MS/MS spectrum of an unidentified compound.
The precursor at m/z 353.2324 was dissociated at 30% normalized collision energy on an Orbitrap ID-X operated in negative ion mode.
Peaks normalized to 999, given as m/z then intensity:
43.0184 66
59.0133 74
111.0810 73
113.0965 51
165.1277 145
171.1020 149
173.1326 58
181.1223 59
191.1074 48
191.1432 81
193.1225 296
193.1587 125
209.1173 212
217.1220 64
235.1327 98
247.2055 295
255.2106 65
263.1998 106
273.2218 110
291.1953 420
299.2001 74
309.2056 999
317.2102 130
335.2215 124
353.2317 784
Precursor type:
[M-H]-
Which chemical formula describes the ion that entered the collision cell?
C20H33O5-
Major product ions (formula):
317.2102 C20H29O3-, 309.2056 C18H29O4-, 291.1953 C18H27O3-, 247.2055 C17H27O-, 209.1173 C12H17O3-, 193.1225 C12H17O2-, 171.1020 C9H15O3-, 165.1277 C11H17O-
Provide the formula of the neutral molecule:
C20H34O5
What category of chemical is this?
Eicosanoids
Canonical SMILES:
CCCCCC(O)C=CC1C(O)CC(O)C1CC=CCCCC(=O)O
Putative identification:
(Z)-7-[(1R,3R,5S)-3,5-dihydroxy-2-[(E,3S)-3-hydroxyoct-1-enyl]cyclopentyl]hept-5-enoic acid
